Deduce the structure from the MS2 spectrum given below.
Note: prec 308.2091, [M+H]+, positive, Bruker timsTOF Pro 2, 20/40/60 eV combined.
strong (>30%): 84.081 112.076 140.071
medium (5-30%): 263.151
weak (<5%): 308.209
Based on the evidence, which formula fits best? C15H25N5O2
SMILES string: CN(C)C(CNC(=O)CN1CCCCC1=O)c1cnn(C)c1
